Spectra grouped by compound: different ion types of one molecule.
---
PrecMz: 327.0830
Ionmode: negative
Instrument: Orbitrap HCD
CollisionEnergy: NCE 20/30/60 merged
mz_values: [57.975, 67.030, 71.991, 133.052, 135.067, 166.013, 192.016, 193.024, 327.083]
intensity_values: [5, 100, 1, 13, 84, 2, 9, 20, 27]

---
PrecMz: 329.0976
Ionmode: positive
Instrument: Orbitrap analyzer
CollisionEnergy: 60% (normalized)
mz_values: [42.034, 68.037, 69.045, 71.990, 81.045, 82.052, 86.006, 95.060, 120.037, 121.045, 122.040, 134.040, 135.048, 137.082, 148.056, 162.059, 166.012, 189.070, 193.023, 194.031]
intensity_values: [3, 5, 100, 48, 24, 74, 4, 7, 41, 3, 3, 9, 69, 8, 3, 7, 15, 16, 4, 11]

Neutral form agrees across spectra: 328.0903 from 327.0830 as [M-H]-; 328.0903 from 329.0976 as [M+H]+.
FORMULA: C15H13FN6S
FRAGMENTS: from the [M+H]+ precursor, 95.060 C5H7N2+; 82.052 C4H6N2+; 81.045 C4H5N2+; 69.045 C3H5N2+; 68.037 C3H4N2+
SMILES: Fc1ccc(-c2cn3nc(NCCn4ccnc4)sc3n2)cc1
